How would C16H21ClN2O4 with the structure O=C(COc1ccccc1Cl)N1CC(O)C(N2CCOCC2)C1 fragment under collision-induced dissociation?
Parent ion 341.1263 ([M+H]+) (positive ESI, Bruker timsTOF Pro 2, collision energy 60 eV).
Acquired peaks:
strong (>30%): 77.0395 98.0610 100.0768 110.0609 111.0005 112.0769 113.0163 141.0110
Ion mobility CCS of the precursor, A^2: 170.6
